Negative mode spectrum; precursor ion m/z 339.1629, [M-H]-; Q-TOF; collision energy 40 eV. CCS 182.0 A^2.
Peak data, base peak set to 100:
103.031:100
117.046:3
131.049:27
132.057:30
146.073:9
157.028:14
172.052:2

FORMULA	C19H21FN4O
GROUPS	amide; nitrile; benzene ring; pyridine; aryl fluoride
SMILES	CN(CC(=O)NCC(C)(C)c1ccc(F)cc1)c1ccc(C#N)cn1
NAME	2-[(5-cyanopyridin-2-yl)(methyl)amino]-N-[2-(4-fluorophenyl)-2-methylpropyl]acetamide
